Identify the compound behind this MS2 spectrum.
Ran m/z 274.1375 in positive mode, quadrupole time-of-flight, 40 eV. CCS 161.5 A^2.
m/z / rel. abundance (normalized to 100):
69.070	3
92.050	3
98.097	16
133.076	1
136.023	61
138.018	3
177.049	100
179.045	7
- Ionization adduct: [M+H]+
- Mass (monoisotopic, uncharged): 273.1300
- Precursor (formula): C15H20N3S+
- Annotate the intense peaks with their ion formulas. 177.049 C9H9N2S+; 136.023 C7H6NS+; 98.097 C6H12N+; 69.070 C5H9+
- Which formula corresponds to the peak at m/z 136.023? C7H6NS+
- How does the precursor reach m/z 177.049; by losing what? C6H11N
- What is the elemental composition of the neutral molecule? C15H19N3S
- Compute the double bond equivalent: 8
- Predicted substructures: secondary amine; pyridine; thiazole
- Give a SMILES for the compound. c1ccc(-c2csc(CCNC3CCCC3)n2)nc1
